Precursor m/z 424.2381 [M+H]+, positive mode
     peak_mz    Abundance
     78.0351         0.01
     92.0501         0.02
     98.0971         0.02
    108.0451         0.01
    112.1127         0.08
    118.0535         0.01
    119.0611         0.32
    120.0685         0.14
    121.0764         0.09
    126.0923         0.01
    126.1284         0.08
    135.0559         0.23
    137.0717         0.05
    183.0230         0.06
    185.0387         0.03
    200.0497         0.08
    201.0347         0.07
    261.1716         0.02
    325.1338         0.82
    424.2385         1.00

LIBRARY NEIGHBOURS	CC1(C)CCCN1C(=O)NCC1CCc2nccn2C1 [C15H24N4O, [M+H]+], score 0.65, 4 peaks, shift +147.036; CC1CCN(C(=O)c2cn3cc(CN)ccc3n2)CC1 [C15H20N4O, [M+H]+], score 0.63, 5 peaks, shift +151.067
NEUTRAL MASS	423.2304
FORMULA	C20H33N5O3S
FRAGMENTS	325.1338 C14H21N4O3S+, 121.0764 C7H9N2+, 120.0685 C7H8N2+, 119.0611 C7H7N2+, 112.1127 C7H14N+
GROUPS	lactam; tertiary amine; sulfonamide; pyridine; piperidine
SMILES	CN1CC(CCNS(=O)(=O)c2ccc(NCCN3CCC(C)CC3)nc2)CC1=O
INSTRUMENT	Bruker timsTOF Pro 2
COLLISION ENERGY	stepped 20/40/60 eV
CCS	194.4
